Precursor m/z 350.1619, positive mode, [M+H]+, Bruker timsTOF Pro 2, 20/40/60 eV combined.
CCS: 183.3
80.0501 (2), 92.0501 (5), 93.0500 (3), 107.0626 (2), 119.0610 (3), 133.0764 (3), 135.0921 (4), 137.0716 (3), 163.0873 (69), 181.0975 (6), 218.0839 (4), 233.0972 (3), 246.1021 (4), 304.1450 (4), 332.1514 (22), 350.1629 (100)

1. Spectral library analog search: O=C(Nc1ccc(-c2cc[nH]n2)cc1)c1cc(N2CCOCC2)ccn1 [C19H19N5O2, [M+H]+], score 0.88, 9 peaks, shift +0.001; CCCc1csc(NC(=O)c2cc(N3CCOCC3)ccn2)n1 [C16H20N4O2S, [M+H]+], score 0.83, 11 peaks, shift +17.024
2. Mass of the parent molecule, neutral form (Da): 349.1539
3. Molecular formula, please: C19H19N5O2
4. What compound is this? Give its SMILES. O1CCN(c2ccnc(C(=O)Nc3c[nH]nc3-c3ccccc3)c2)CC1
5. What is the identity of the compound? 4-(morpholin-4-yl)-N-(3-phenyl-1H-pyrazol-4-yl)pyridine-2-carboxamide
